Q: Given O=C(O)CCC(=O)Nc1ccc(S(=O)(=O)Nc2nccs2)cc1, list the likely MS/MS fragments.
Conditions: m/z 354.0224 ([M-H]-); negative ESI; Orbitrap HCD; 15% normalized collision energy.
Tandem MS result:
97.994|6
192.066|4
254.005|100
354.021|29
